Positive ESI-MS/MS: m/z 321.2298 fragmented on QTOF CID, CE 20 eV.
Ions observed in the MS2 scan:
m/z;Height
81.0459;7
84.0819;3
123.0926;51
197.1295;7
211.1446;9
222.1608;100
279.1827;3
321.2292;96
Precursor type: [M+H]+
Exact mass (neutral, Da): 320.2212
Assign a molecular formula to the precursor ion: C17H29N4O2+
Which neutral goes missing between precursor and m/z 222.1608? C5H9NO
Molecular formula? C17H28N4O2
Structure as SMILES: COC1CC(C(=O)N2CCCC2)N(Cc2ccnn2C(C)C)C1
